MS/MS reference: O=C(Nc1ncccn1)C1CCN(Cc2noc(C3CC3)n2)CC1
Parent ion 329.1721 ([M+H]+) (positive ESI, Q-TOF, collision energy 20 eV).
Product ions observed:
219.1248 100 C11H15N4O+
234.1243 43 C12H16N3O2+
329.1728 21 C16H21N6O2+
124.0761 7 C7H10NO+
166.0982 2 C8H12N3O+
Ion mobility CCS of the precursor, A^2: 182.0
